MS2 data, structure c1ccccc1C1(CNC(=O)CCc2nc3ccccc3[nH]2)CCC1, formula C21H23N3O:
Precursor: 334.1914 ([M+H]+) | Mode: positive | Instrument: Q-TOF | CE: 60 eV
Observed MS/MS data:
77.038  21 C6H5+
91.054  341 C7H7+
92.050  75 C6H6N+
104.050  71 C7H6N+
115.055  45 C9H7+
117.070  28 C9H9+
119.061  29 C7H7N2+
131.061  1000 C8H7N2+
145.076  305 C9H9N2+
173.071  150 C10H9N2O+
